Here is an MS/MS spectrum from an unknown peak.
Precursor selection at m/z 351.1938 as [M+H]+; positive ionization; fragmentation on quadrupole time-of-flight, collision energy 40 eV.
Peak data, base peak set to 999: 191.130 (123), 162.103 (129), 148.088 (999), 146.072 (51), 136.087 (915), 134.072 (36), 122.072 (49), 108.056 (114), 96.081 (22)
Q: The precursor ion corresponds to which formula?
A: C19H23N6O+
Q: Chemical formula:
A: C19H22N6O
Q: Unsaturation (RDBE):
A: 12
Q: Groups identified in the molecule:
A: tertiary amine, aniline nitrogen, benzene ring
Q: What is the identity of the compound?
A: 1-[2-(3-phenyl-1,2,4-oxadiazol-5-yl)ethyl]-4-(pyridazin-3-yl)-1,4-diazepane
Q: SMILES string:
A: c1ccc(-c2noc(CCN3CCCN(c4cccnn4)CC3)n2)cc1
